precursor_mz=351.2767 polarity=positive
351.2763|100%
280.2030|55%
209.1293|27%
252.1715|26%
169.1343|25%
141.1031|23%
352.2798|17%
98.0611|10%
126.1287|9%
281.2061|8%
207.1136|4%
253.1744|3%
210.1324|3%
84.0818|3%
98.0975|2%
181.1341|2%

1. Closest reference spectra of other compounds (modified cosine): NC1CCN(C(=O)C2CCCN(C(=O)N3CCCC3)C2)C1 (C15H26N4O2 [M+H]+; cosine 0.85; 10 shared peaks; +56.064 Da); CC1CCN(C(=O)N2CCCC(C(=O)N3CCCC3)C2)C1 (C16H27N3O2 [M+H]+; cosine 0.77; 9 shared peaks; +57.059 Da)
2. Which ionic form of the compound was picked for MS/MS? [M+H]+
3. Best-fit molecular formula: C19H34N4O2
4. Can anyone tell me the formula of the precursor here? C19H35N4O2+
5. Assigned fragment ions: 280.2030 C15H26N3O2+; 252.1715 C13H22N3O2+; 209.1293 C11H17N2O2+
6. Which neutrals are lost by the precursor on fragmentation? C4H9N (pyrrolidine) to 280.2030
7. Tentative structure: CCN(CC)C1CCN(C(=O)C2CCCN(C(=O)N3CCCC3)C2)C1
8. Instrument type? Bruker timsTOF Pro 2
9. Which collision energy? stepped 20/40/60 eV
10. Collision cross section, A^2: 181.9
